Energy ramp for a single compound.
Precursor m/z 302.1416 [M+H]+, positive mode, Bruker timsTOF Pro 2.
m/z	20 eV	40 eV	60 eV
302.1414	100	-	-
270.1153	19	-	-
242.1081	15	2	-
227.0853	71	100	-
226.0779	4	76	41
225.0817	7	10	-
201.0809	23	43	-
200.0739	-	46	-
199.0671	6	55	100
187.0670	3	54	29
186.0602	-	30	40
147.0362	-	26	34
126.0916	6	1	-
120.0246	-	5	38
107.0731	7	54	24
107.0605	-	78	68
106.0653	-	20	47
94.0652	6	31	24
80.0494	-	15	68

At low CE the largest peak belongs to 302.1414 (C15H17FN5O+); by high CE, 199.0671 (C12H8FN2+) is largest.
FORMULA: C15H16FN5O
SMILES: COC1CN(c2ccc(F)cc2C#N)CC1c1cn(C)nn1
